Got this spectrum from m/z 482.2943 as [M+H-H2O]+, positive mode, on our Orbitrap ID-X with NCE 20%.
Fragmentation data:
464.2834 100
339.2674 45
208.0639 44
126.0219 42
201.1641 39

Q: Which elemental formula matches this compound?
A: C26H45NO6S
Q: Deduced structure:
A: CC(CCC(=O)NCCS(=O)(=O)O)C1CCC2C3C(O)CC4CC(O)CCC4(C)C3CCC12C
Q: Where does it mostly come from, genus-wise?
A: Homo
